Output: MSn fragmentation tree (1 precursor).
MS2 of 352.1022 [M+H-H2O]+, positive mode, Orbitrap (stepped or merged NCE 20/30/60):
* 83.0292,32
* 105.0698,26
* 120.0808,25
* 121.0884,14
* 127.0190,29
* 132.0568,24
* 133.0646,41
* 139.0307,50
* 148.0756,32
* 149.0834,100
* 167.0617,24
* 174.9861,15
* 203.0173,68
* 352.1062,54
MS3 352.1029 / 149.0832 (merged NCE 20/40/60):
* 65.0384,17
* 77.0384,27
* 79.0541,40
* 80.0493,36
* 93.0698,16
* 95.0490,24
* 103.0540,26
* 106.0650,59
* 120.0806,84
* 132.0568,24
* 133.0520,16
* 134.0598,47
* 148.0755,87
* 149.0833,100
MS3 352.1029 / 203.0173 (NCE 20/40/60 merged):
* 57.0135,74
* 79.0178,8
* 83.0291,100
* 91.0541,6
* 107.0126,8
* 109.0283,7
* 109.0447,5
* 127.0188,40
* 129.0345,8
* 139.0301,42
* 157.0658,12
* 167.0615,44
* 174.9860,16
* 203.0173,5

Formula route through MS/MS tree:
C17H19FNO4S+, minus C8H8FO3S gives C9H11NO+
C17H19FNO4S+, minus C9H11NO gives C8H8FO3S+
What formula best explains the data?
C17H20FNO5S
Canonical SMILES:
CCOc1ccc(S(=O)(=O)NCC(O)(c2ccco2)C2CC2)cc1F
